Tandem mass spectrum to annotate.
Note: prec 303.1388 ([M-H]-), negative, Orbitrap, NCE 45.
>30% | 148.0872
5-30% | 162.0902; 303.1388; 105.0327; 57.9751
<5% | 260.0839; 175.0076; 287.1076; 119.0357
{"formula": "C14H20N6S", "smiles": "CC(C)Cc1cc(-c2nn3c(C(C)(C)C)nnc3s2)n[nH]1"}
